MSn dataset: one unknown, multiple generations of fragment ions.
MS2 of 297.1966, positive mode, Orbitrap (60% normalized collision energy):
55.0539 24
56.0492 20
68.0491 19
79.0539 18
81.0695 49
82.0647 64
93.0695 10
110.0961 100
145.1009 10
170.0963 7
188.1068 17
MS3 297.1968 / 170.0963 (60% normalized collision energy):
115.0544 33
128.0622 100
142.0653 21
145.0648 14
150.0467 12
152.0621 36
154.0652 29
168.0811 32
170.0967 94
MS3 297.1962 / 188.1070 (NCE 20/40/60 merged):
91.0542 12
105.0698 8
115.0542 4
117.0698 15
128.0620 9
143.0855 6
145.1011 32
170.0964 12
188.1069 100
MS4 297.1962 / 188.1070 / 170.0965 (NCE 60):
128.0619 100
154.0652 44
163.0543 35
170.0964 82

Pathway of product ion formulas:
C19H25N2O+, minus C7H13NO gives C12H12N+
C19H25N2O+, minus C7H11N gives C12H14NO+, minus H2O gives C12H12N+
Adduct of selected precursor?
[M+H]+
Suggest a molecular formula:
C19H24N2O
Class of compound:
Isoquinolines and derivatives / Isoquinolones and derivatives
Molecule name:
Palonosetron
Resolved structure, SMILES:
O=C1c2cccc3c2C(CCC3)CN1C1CN2CCC1CC2
